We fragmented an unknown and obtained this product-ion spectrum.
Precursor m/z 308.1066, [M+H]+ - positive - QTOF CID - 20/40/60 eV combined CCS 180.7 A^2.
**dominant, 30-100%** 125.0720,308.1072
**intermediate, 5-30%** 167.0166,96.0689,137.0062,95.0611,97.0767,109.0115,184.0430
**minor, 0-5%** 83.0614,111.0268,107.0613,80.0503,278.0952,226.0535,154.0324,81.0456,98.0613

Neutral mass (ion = [M+H]+): 308.1066 - 1.0073 = 307.0993 Da.
formula_candidates=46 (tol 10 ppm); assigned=C14H17N3O3S; error=+0.9 ppm; rdbe=8
Assign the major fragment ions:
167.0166 C8H7O2S+, loss of C6H11N3O
137.0062 C7H5OS+, loss of C7H13N3O2
125.0720 C6H9N2O+, loss of C8H9NO2S
96.0689 C5H8N2+, loss of C9H10NO3S
95.0611 C5H7N2+, loss of C9H11NO3S
Here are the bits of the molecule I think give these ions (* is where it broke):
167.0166 *C(=O)c1cc2c(s1)CCOC2
137.0062 *c1cc2c(s1)CCOC2
125.0720 *C(CO)c1cnn(C)c1
96.0689 *C(*)c1cnn(C)c1
Answer: C14H17N3O3S, Cn1cc(C(CO)NC(=O)c2cc3c(s2)CCOC3)cn1
